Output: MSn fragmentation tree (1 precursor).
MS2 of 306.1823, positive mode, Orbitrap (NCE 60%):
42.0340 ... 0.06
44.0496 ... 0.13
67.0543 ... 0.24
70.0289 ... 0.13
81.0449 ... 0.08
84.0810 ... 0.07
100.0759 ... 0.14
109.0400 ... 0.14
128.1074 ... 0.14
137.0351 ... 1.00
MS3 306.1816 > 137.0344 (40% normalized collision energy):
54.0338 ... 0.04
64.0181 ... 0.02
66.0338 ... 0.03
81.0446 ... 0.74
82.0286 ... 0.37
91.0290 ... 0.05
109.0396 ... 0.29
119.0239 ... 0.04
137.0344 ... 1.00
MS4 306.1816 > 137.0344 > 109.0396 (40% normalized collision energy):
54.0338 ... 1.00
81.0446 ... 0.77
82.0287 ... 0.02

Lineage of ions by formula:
C16H24N3O3+ -(C10H19NO)-> C6H5N2O2+ -(CO)-> C5H5N2O+
Question: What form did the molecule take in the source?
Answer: [M+H]+
Question: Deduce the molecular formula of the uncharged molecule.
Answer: C16H23N3O3
Question: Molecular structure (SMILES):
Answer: CC(C)Oc1ncccc1NC(=O)N1CCOCC2(CC2)C1
